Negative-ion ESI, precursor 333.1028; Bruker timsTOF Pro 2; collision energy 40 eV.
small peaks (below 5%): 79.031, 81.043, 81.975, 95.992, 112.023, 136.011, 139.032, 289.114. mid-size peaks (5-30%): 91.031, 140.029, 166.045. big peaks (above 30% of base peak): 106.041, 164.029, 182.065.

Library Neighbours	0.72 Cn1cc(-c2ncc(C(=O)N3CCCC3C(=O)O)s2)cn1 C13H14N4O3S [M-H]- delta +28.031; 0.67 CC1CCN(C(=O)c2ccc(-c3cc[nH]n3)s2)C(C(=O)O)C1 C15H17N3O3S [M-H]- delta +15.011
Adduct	[M-H]-
Candidate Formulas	C15H18N4O3S (+0.3 ppm), C15H16ClFN6 (-2.5 ppm), C14H23Cl2F3O (+6.8 ppm); 76 CHNOPSFCl formulas within 10 ppm
Formula	C15H18N4O3S
Fragments	289.114 C14H17N4OS-; 166.045 C7H8N3S-; 164.029 C7H6N3S-; 81.975 C3NS-
Groups	carboxylic acid; amide; pyrazole; thiazole
Smiles	Cn1cc(-c2nc(C(=O)NC3(C(=O)O)CCCCC3)cs2)cn1
